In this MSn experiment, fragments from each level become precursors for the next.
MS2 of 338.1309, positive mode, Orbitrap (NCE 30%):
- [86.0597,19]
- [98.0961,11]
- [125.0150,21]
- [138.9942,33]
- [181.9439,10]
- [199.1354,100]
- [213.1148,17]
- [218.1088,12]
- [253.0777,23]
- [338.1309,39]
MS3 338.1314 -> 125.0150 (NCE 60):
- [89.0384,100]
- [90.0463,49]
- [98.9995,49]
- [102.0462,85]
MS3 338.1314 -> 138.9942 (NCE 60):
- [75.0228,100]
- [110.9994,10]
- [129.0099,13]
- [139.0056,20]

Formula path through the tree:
C21H21ClNO+ -(C14H17N)-> C7H4ClO+
Q: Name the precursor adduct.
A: [M+H]+
Q: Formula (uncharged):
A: C21H20ClNO
Q: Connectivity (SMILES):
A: O=C(C1=C(N2CCCC2)CCc2ccccc21)c1ccccc1Cl
